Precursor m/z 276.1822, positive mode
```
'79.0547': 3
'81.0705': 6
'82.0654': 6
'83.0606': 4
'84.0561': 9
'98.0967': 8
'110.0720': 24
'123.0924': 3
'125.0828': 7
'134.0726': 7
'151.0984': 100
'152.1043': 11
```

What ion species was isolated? [M+H]+
Candidate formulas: C14H21N5O (+1.1 ppm), C14H29NS2 (+2.8 ppm), C11H22FN5O2 (-3.0 ppm), C13H26ClN3O (-5.5 ppm), C13H25NO5 (+6.0 ppm); 7 CHNOPSFCl formulas within 10 ppm
Which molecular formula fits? C14H21N5O
Fragmentation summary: 151.0984 C7H11N4+, 110.0720 C5H8N3+, 84.0561 C3H6N3+
Annotated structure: CC1=CCCN(C(=O)C2Cn3c(C)nnc3CN2C)C1
Instrument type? Bruker timsTOF Pro 2
CE: 40 eV
CCS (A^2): 164.6
